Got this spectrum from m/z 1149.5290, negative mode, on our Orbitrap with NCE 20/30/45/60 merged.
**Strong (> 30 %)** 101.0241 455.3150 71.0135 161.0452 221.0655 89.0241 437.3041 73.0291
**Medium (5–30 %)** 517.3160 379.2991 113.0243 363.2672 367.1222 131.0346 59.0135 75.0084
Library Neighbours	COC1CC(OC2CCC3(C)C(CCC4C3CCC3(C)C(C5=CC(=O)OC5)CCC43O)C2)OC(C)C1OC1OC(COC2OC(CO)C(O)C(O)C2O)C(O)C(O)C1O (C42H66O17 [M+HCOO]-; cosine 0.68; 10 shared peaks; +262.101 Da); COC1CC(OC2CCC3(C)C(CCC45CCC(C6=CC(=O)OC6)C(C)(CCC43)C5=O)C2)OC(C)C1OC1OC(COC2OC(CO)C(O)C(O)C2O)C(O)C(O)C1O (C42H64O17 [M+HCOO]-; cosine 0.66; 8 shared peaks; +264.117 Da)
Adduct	[M-H]-
Formula	C54H86O26
Fragments	455.3150 C29H43O4-; 221.0655 C8H13O7-; 161.0452 C6H9O5-; 101.0241 C4H5O3-; 71.0135 C3H3O2-
Class	Lipids and lipid-like molecules > Prenol lipids > Terpene glycosides
Smiles	CC1OC(OC2C(CO)OC(OCC3OC(OC(=O)C45CCC6(C)C(=CCC7C8(C)CC(O)C(O)C(C)(C(=O)O)C8CCC76C)C4CC(C)(C)CC5O)C(OC4OC(CO)C(O)C(O)C4O)C(O)C3O)C(O)C2O)C(O)C(O)C1O
